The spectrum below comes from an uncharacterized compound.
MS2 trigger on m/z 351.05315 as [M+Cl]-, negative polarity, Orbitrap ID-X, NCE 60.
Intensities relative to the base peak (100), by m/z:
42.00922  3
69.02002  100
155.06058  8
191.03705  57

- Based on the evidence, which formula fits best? C14H13ClN6O
- Putative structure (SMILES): n1ncn(CCC(=O)Nc2cc(-n3cccc3)ccc2Cl)n1
